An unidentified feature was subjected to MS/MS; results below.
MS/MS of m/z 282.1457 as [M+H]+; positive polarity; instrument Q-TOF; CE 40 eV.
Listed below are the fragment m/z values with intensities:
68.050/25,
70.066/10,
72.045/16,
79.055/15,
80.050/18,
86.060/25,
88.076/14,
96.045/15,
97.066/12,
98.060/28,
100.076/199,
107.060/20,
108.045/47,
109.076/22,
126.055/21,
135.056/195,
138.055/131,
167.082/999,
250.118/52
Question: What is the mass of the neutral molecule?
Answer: 281.1376
Question: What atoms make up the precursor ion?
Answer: C13H20N3O4+
Question: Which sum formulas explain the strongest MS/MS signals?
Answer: 167.082 C8H11N2O2+, 135.056 C7H7N2O+, 100.076 C5H10NO+
Question: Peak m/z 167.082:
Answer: C8H11N2O2+
Question: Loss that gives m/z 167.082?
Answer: C5H9NO2
Question: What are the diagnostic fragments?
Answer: 100.076 = methylene-morpholinium
Question: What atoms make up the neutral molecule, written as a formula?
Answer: C13H19N3O4
Question: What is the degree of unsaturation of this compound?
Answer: 6
Question: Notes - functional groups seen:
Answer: ester; amide; methoxy; morpholine; pyrazole
Question: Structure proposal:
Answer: COC(=O)c1c(C)nn(CC(=O)N2CCOCC2)c1C
